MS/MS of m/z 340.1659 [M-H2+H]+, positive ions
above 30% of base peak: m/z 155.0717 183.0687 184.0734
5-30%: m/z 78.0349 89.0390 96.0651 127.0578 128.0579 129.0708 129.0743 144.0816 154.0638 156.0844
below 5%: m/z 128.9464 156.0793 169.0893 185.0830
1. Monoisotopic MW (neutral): 341.1739
2. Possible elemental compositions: C19H23N3O3 (+1.0 ppm), C11H28ClN7OS (-6.4 ppm), C19H23F4N (-7.0 ppm); 42 CHNOPSFCl formulas within 10 ppm
3. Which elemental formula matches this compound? C19H23N3O3
4. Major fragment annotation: 185.0830 C12H11NO+, 183.0687 C12H9NO+, 144.0816 C10H10N+, 89.0390 C7H5+, 78.0349 C5H4N+
5. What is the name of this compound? rac-2-[(3R,4S)-4-hydroxy-1-{[3-(pyridin-2-yloxy)phenyl]methyl}pyrrolidin-3-yl]-N-methylacetamide
6. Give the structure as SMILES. CNC(=O)CC1CN(Cc2cccc(Oc3ccccn3)c2)CC1O
7. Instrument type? Bruker timsTOF Pro 2
8. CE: 60 eV
9. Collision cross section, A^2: 171.7
